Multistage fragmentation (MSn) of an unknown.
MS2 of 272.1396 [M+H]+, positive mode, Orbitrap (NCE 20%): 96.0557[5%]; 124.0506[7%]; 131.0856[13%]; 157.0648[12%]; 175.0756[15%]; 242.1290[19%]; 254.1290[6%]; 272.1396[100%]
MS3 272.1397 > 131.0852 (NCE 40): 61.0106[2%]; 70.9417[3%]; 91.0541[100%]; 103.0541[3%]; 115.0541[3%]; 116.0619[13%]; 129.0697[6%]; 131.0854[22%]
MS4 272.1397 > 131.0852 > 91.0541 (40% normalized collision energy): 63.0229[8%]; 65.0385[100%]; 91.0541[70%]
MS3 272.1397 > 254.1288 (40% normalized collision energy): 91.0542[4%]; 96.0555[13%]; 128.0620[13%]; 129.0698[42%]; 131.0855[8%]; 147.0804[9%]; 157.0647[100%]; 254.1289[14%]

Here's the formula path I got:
C15H18N3O2+ -(C5H7N3O2)-> C10H11+ -(C3H4)-> C7H7+
C15H18N3O2+ -(H2O)-> C15H16N3O+
FORMULA: C15H17N3O2
SMILES: Cn1cc(NC(=O)c2cccc(C3CCOC3)c2)cn1
NAME: N-(1-methyl-1H-pyrazol-4-yl)-3-(oxolan-3-yl)benzamide
